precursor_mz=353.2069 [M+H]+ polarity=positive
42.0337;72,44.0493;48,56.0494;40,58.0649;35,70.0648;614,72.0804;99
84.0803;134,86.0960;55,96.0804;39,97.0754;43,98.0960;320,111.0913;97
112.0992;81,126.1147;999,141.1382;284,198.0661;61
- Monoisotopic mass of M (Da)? 352.2012
- What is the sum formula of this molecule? C19H24N6O
- Write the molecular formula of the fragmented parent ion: C19H25N6O+
- What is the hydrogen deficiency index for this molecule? 11
- Assigned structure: [nH]1c(CN2CCN(CC)C(C)C2)nc2c(cnn2-c2ccccc2)c1=O
- Instrument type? Orbitrap ID-X
- Collision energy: NCE 60
